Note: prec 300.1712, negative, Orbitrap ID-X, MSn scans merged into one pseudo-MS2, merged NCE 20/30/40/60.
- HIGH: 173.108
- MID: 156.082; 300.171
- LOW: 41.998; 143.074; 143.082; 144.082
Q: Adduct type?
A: [M-H]-
Q: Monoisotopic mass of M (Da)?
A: 301.1790
Q: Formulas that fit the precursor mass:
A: C14H27ClF3N (+0.2 ppm), C17H23N3O2 (-1.8 ppm), C12H23F4N3O (+2.5 ppm), C10H20FN9O (+3.3 ppm), C12H26F3N3S (-4.9 ppm); 9 CHNOPSFCl formulas within 5 ppm
Q: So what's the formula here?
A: C17H23N3O2
Q: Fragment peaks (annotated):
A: 173.108 C11H13N2-, 156.082 C11H10N-, 41.998 CNO-
Q: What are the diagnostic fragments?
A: 41.998 = cyanate
Q: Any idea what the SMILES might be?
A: Cc1cccc2[nH]cc(CCNC(=O)NC3CCOCC3)c12
